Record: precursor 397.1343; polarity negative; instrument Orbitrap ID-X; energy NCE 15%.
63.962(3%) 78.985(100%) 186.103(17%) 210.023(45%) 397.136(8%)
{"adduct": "[M-H]-", "candidate_formulas": "C20H22N4O3S (+0.8 ppm), C22H23ClF4 (-2.2 ppm), C18H24FN2O5P (+2.2 ppm), C17H20F6N2O2 (-3.3 ppm), C16H30O7S2 (-4.3 ppm); 74 CHNOPSFCl formulas within 5 ppm", "formula": "C20H22N4O3S", "fragments": "210.023 C9H8NO3S-; 186.103 C11H12N3-; 78.985 CH3O2S-; 63.962 O2S-", "smiles": "Cc1nn(C)c(NC(=O)Nc2ccc(CS(C)(=O)=O)cc2)c1-c1ccccc1", "name": "3-(1,3-dimethyl-4-phenyl-1H-pyrazol-5-yl)-1-[4-(methanesulfonylmethyl)phenyl]urea"}
